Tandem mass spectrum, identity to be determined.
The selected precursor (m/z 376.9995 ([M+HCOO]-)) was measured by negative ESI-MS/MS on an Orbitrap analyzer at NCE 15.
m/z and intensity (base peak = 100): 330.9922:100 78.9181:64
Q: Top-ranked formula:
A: C11H13BrN2O5
Q: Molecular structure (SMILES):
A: O=c1[nH]c(=O)n(C2CC(O)C(CO)O2)cc1C=CBr
Q: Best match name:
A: Brivudine
